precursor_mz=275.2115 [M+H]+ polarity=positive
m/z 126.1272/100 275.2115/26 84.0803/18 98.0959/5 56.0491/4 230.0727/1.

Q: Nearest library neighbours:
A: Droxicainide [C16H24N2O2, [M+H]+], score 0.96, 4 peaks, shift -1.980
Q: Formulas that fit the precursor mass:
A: C17H26N2O (-1.1 ppm), C10H23FN8 (+4.6 ppm)
Q: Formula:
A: C17H26N2O
Q: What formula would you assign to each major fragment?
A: 126.1272 C8H16N+, 98.0959 C6H12N+, 84.0803 C5H10N+, 56.0491 C3H6N+
Q: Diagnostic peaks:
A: 84.0803 = tetrahydropyridinium (piperidine type)
Q: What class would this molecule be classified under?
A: Organic acids and derivatives > Carboxylic acids and derivatives > Amino acids, peptides, and analogues
Q: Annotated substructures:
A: amide; tertiary amine; benzene ring; piperidine
Q: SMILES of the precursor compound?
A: CCCN1CCCCC1C(=O)Nc1c(C)cccc1C
Q: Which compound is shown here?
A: Ropivacaine
Q: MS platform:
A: Orbitrap ID-X
Q: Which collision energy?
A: stepped or merged NCE 20/30/60
